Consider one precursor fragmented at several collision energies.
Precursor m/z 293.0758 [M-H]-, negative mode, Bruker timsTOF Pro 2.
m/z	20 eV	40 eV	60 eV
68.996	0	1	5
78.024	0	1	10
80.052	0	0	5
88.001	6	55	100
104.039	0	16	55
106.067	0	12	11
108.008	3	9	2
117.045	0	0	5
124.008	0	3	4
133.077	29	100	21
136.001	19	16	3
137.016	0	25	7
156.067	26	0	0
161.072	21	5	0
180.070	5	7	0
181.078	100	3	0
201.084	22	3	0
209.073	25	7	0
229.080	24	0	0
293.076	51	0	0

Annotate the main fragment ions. 229.080 C10H11F2N2O2-, 209.073 C10H10FN2O2-, 201.084 C9H11F2N2O-, 161.072 C9H9N2O-, 156.067 C7H10NO3-, 136.001 C4HF3NO-, 133.077 C8H9N2-
Candidate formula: C11H13F3N2O4
Molecular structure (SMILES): CCCCC(NC(=O)c1ncoc1C(F)(F)F)C(=O)O
